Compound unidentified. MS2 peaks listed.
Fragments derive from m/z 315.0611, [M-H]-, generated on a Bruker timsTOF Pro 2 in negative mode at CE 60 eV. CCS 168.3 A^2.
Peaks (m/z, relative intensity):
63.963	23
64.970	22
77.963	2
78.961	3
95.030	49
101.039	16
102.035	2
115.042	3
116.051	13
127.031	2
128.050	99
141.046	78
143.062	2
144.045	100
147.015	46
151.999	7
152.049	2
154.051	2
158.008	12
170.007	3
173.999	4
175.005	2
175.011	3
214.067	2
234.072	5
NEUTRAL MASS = 316.0682
FORMULA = C16H13FN2O2S
SMILES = O=S(=O)(NCc1ccc(F)cc1)c1cccc2cnccc12
